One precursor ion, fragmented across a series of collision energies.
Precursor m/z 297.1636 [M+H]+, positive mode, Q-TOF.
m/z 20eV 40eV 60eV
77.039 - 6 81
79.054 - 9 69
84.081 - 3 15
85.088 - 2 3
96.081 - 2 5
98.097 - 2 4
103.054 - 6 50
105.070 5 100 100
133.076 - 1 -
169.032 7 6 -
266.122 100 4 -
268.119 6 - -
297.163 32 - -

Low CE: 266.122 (C14H20NO2S+) most intense. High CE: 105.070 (C8H9+) most intense.
Major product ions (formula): 266.122 C14H20NO2S+, 105.070 C8H9+, 103.054 C8H7+, 84.081 C5H10N+, 79.054 C6H7+, 77.039 C6H5+. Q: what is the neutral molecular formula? C15H24N2O2S. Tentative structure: CNCC1CCN(S(=O)(=O)c2ccc(C)cc2C)CC1.
